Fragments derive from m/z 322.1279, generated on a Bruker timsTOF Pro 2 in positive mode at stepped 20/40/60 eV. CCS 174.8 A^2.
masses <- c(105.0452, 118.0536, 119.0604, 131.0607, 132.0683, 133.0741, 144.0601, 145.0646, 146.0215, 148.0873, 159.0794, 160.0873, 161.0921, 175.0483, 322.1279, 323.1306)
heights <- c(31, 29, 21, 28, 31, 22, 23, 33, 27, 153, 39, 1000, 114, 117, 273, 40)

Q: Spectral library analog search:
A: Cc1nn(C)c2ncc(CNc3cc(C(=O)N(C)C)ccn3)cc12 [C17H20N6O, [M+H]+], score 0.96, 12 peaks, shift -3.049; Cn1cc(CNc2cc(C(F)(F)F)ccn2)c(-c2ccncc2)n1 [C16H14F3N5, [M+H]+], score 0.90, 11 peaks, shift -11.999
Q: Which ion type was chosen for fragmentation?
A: [M+H]+
Q: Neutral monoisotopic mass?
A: 321.1201
Q: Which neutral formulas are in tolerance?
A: C11H20ClN5O4 (+0.8 ppm), C15H14F3N5 (+1.5 ppm), C20H19NOS (+5.9 ppm), C17H17F2NO3 (+9.3 ppm); 47 CHNOPSFCl formulas within 10 ppm
Q: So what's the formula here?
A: C15H14F3N5
Q: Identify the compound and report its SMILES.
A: Cc1nn(C)c2ncc(CNc3cc(C(F)(F)F)ccn3)cc12
